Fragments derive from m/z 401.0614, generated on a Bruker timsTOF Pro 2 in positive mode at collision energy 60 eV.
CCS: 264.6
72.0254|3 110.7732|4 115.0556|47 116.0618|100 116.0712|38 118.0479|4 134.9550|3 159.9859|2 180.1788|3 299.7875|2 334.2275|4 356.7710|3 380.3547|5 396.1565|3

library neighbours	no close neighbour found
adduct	[M+H]+
formula	C18H17BrN4O2
smiles	Cc1oc(-c2cnn(C)c2)nc1C(=O)NC1CCc2c(Br)cccc21
